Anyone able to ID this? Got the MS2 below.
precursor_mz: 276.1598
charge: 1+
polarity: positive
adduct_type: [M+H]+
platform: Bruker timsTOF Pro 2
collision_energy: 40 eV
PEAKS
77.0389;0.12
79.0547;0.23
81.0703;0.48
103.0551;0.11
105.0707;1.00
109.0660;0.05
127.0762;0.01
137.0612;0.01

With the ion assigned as [M+H]+, the free molecule has mass 276.1598 - 1.0073 = 275.1525.
9 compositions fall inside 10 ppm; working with C16H21NO3 (+1.4 ppm; RDBE 7).
How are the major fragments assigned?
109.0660 C7H9O+, loss of C9H13NO2
105.0707 C8H9+, loss of C8H13NO3
103.0551 C8H7+, loss of C8H15NO3
81.0703 C6H9+, loss of C10H13NO3
79.0547 C6H7+, loss of C10H15NO3
77.0389 C6H5+, loss of C10H17NO3; phenyl
Structural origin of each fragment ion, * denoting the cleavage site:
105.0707 *CCc1ccccc1
103.0551 *CCc1ccccc1
81.0703 *C1CCC(*)CC1
79.0547 *c1ccccc1
Identified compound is (1r,4r)-4-[(2-phenylethyl)carbamoyl]cyclohexane-1-carboxylic acid; C16H21NO3; C(Cc1ccccc1)NC(=O)C1CCC(C(=O)O)CC1
